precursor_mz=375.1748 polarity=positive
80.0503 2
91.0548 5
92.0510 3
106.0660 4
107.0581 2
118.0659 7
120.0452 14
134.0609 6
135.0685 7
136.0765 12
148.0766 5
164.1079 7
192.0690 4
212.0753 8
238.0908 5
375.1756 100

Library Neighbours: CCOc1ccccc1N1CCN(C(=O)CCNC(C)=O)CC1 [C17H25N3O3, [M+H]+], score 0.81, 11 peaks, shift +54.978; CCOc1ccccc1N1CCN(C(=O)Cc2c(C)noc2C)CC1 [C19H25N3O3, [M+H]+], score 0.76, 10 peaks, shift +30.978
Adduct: [M+H]+
Formula: C18H20F2N6O
Groups: aniline nitrogen; benzene ring; piperazine
Smiles: CCOc1ccccc1N1CCN(c2ccc3nnc(C(F)F)n3n2)CC1
Instrument: Bruker timsTOF Pro 2
Collision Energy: stepped 20/40/60 eV
Ccs: 187.8
